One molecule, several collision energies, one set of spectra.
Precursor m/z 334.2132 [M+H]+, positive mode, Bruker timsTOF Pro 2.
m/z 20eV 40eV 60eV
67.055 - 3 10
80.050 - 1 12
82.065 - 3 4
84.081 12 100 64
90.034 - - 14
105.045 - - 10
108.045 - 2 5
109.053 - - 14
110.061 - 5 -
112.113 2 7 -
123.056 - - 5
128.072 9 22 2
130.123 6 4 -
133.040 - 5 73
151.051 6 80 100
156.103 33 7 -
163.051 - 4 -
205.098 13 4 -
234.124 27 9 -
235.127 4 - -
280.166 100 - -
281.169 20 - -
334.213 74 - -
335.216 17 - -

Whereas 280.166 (C14H22N3O3+) is the most intense fragment under gentle conditions, 151.051 (C7H7N2O2+) prevails under harsh ones.
fragments: 280.166 C14H22N3O3+; 234.124 C12H16N3O2+; 205.098 C11H13N2O2+; 156.103 C8H14NO2+; 151.051 C7H7N2O2+; 133.040 C7H5N2O+; 128.072 C6H10NO2+; 109.053 C6H7NO+
formula: C18H27N3O3
smiles: CCOC1CCN(C(=O)NCc2ccnc(OCC3CC3)c2)CC1
name: N-{[2-(cyclopropylmethoxy)pyridin-4-yl]methyl}-4-ethoxypiperidine-1-carboxamide
